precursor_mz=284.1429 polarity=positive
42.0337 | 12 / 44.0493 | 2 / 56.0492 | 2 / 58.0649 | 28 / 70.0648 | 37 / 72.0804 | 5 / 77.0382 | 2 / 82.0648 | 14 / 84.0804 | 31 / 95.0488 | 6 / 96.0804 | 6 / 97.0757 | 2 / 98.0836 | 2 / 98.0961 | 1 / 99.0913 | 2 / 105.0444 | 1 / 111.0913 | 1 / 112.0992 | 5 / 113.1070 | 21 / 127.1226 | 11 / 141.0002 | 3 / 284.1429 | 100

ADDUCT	[M+H]+
NEUTRAL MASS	283.1354
FORMULA	C13H21N3O2S
RDBE	5
GROUPS	tertiary amine, sulfonamide, benzene ring, piperazine
SMILES	CN1CCN(C)C(CNS(=O)(=O)c2ccccc2)C1
INSTRUMENT	Orbitrap ID-X
COLLISION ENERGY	NCE 20/45/60 merged
